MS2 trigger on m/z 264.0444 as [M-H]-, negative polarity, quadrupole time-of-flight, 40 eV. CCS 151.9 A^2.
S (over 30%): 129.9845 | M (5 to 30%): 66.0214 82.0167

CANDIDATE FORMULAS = C6H12ClN7OS (+1.6 ppm), C11H11N3O3S (-1.6 ppm), C6H14F3N3OS2 (-5.1 ppm), C8H12FN3O4S (-6.0 ppm), C6H6F3N7O2 (-6.9 ppm); 36 CHNOPSFCl formulas within 10 ppm
FORMULA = C11H11N3O3S
FRAGMENTS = 129.9845 C3H2N2O2S-
SMILES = O=S(=O)(c1cn[nH]c1)N1CCOc2ccccc21
NAME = 4-(1H-pyrazole-4-sulfonyl)-3,4-dihydro-2H-1,4-benzoxazine
